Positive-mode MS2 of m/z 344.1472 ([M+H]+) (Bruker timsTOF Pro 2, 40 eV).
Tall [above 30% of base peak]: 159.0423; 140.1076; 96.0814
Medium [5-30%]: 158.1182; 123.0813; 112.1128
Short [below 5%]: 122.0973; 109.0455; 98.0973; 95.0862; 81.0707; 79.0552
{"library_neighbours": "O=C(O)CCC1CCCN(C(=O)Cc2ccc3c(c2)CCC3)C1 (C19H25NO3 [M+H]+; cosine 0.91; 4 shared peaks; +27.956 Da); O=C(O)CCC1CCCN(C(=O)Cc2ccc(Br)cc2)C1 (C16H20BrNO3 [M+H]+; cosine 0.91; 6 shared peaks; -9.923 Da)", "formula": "C17H20F3NO3", "smiles": "O=C(O)CC1CCCN(C(=O)Cc2ccc(C(F)(F)F)cc2)CC1", "name": "2-(1-{2-[4-(trifluoromethyl)phenyl]acetyl}azepan-4-yl)acetic acid"}
